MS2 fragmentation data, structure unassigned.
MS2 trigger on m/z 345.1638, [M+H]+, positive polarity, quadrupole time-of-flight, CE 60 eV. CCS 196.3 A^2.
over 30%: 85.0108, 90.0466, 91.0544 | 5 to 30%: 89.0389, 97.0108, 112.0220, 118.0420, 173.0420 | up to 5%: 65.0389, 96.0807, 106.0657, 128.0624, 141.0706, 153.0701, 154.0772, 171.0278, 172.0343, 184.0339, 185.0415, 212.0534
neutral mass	344.1558
fragments	118.0420 C8H6O+; 112.0220 C5H6NS+; 91.0544 C7H7+; 90.0466 C7H6+; 85.0108 C4H5S+
diagnostic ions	91.0544 = benzyl/tropylium
formula	C19H24N2O2S
groups	amide; alcohol; tertiary amine; benzene ring; piperidine; thiophene
smiles	O=C(NCc1ccsc1)c1ccc(CN2CCC(CO)CC2)cc1
